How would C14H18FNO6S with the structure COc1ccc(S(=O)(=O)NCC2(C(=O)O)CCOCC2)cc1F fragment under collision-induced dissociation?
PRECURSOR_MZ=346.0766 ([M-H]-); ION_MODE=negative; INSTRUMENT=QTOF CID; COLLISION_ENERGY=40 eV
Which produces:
204.0133=100
188.9901=71
125.0276=54
CCS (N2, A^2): 174.4
